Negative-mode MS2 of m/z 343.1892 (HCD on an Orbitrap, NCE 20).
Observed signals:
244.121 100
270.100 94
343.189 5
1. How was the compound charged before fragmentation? [M-H]-
2. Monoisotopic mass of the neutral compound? 344.1961
3. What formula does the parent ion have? C17H23N6O2-
4. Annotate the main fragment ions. 270.100 C13H12N5O2-, 244.121 C12H14N5O-
5. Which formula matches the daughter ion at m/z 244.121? C12H14N5O-
6. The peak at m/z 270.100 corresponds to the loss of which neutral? C4H11N
7. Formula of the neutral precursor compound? C17H24N6O2
8. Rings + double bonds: 9
9. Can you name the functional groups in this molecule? urea, pyrazole, pyrimidine
10. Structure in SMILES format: Cc1nc(-n2nc(C3CC3)cc2NC(=O)NC(C)(C)C)[nH]c(=O)c1C
